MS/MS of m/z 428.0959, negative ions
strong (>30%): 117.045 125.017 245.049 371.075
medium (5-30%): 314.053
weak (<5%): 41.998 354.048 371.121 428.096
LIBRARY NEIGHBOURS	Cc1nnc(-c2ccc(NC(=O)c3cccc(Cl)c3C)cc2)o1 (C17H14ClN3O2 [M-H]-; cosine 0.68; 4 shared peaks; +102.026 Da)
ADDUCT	[M-H]-
NEUTRAL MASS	429.1042
FORMULA	C18H19N7O2S2
SMILES	CNC(=O)NC(=O)CSc1nnc(CSc2ccc(C)nn2)n1-c1ccccc1
INSTRUMENT	Orbitrap ID-X
COLLISION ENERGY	NCE 20%
